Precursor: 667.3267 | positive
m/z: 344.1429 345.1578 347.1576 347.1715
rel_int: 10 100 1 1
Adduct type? [2M+Na]+
What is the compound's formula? C20H22N2O2
Main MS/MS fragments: 345.1578 C20H22N2NaO2+
Which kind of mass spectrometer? Bruker timsTOF Pro 2
Which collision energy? 20 eV
CCS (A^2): 253.0
